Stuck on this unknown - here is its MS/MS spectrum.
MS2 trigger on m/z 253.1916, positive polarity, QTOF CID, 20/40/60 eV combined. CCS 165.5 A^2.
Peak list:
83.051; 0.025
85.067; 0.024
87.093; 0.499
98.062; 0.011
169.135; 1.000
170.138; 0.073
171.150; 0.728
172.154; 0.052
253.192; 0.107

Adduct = [M+H]+
Neutral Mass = 252.1838
Formula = C14H24N2O2
Rdbe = 4
Smiles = CC(C)CC(=O)N1CCN(C(=O)C2CCC2)CC1
Name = 1-(4-cyclobutanecarbonylpiperazin-1-yl)-3-methylbutan-1-one
